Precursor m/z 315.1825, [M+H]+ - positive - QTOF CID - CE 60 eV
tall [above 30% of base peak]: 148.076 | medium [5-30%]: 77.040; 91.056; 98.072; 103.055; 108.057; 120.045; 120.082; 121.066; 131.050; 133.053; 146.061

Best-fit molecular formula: C17H22N4O2. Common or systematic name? N-[5-methyl-1-(propan-2-yl)-1H-pyrazol-3-yl]-2,3,4,5-tetrahydro-1,4-benzoxazepine-5-carboxamide. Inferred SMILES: Cc1cc(NC(=O)C2NCCOc3ccccc32)nn1C(C)C.
